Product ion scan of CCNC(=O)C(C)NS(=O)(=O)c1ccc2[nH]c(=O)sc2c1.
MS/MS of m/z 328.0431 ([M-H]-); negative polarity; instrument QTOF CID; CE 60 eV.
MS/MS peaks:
strong (>30%): 148.9940 [C7H3NOS-]
medium (5-30%): 105.9876 104.9797
weak (<5%): 164.9888 164.0046
Collision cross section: 179.0
